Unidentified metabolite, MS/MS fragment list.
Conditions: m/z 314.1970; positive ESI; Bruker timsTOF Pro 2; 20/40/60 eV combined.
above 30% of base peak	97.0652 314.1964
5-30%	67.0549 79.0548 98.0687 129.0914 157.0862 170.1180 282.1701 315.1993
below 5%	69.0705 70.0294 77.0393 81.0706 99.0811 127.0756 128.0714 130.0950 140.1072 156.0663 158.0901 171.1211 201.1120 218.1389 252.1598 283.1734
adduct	[M+H]+
neutral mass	313.1889
precursor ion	C16H28NO5+
fragments	282.1701 C15H24NO4+, 157.0862 C8H13O3+, 97.0652 C6H9O+
neutral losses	CH4O (methanol) to 282.1701
formula	C16H27NO5
rdbe	4
groups	amide, methoxy, morpholine
smiles	COCC1(C(=O)N2CCOC3(CCOCC3)C2)CCOCC1
name	4-[4-(methoxymethyl)oxane-4-carbonyl]-1,9-dioxa-4-azaspiro[5.5]undecane
